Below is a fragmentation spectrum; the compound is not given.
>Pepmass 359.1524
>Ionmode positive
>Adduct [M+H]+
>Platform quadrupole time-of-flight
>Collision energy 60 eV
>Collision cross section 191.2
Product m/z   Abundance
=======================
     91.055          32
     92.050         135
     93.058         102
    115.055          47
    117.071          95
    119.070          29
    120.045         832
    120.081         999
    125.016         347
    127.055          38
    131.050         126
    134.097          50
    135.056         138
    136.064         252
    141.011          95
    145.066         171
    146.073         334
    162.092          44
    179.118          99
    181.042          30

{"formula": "C20H23ClN2O2", "smiles": "CC(C)C(C(=O)NC1CCCOc2cc(Cl)ccc21)c1cccnc1"}
